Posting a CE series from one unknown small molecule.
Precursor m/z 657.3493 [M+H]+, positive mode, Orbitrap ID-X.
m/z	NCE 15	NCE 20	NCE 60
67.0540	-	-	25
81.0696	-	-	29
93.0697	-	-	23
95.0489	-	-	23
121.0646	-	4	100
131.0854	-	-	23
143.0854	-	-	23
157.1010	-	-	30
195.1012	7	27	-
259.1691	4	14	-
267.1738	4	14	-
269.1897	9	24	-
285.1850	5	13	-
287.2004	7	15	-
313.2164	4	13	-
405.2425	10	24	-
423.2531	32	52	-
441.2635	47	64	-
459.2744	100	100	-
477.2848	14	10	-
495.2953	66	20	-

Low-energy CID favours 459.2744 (C27H39O6+), whereas high-energy CID favours 121.0646 (C8H9O+).
Give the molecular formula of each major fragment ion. 495.2953 C27H43O8+; 477.2848 C27H41O7+; 459.2744 C27H39O6+; 441.2635 C27H37O5+; 423.2531 C27H35O4+; 313.2164 C21H29O2+; 287.2004 C19H27O2+; 285.1850 C19H25O2+. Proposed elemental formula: C33H52O13. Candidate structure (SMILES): CC(O)(C(=O)C1CC1(CO)COC1OC(CO)C(O)C(O)C1O)C1C(O)CC2C3CC=C4CC(O)CC(O)C4(C)C3C(O)CC21C.
